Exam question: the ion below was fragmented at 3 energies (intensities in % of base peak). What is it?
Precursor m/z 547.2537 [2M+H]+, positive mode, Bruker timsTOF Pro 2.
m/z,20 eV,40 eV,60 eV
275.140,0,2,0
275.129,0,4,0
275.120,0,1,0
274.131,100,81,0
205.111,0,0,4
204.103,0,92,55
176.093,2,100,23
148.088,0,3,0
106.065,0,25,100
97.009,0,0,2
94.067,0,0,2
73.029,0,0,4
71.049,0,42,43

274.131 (C13H16N5O2+) rules the low-energy spectrum, and 106.065 (C7H8N+) rules the high-energy one.
Fragments: 274.131 C13H16N5O2+, 204.103 C12H14NO2+, 176.093 C8H10N5+, 106.065 C7H8N+, 71.049 C4H7O+
Formula: C13H15N5O2
Name: N-{4-[(1H-1,2,3,4-tetrazol-5-yl)methyl]phenyl}oxolane-2-carboxamide
Smiles: O=C(Nc1ccc(Cc2nnn[nH]2)cc1)C1CCCO1
